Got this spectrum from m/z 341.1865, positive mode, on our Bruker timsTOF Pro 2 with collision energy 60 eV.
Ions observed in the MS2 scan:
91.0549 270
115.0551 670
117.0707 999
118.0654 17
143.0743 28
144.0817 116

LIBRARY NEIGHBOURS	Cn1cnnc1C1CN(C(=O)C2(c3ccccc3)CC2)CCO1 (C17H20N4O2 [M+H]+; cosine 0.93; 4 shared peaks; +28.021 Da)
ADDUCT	[M+H]+
FORMULA	C20H24N2O3
FRAGMENTS	144.0817 C10H10N+, 117.0707 C9H9+, 91.0549 C7H7+
SMILES	Cc1ccc(-c2nc(CN3C(C(=O)O)CC4CCCCC43)co2)cc1
